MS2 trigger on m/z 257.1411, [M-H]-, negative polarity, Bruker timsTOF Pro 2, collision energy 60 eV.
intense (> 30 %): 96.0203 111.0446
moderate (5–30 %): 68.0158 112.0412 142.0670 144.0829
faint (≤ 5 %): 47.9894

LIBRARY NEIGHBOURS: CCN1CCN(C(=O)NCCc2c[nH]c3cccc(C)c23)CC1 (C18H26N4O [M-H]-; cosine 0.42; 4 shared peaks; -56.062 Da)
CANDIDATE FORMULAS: C14H18N4O (+1.2 ppm), C14H26S2 (+3.0 ppm), C9H18F4N4 (+6.3 ppm); 10 CHNOPSFCl formulas within 10 ppm
FORMULA: C14H18N4O
FRAGMENTS: 144.0829 C10H10N-; 142.0670 C10H8N-; 112.0412 C3H4N4O-; 111.0446 C4H5N3O-; 96.0203 C3H2N3O-
SMILES: Cc1ccc2c(c1)CCCN2Cc1nn(C)c(=O)[nH]1
